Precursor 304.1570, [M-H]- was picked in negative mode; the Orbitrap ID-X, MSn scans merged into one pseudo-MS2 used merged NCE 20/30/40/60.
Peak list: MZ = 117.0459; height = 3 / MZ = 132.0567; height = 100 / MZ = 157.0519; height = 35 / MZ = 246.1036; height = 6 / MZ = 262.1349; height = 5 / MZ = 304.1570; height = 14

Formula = C18H19N5
Fragments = 246.1036 C16H12N3-; 157.0519 C8H5N4-; 132.0567 C7H6N3-
Groups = guanidine; benzene ring; imidazole
Smiles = CC(C)c1ccc(C2N=C(N)Nc3nc4ccccc4n32)cc1
